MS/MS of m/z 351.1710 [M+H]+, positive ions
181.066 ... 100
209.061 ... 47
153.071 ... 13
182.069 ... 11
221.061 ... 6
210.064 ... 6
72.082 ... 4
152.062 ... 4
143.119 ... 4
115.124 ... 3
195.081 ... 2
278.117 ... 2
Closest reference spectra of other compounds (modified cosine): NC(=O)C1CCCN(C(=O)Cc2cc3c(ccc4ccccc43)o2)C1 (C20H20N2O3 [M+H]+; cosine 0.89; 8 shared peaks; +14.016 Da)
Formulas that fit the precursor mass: C9H25F2N6O4P (-1.6 ppm), C21H22N2O3 (+1.9 ppm), C20H27ClO3 (-3.3 ppm), C16H23ClN6O (+4.4 ppm), C13H27ClN6OS (-5.2 ppm); 55 CHNOPSFCl formulas within 10 ppm
From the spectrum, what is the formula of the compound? C21H22N2O3
What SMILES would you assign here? CCN1CCCN(C(=O)Cc2cc3c(ccc4ccccc43)o2)CC1=O
Instrument: Bruker timsTOF Pro 2
Energy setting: 40 eV
CCS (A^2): 174.4
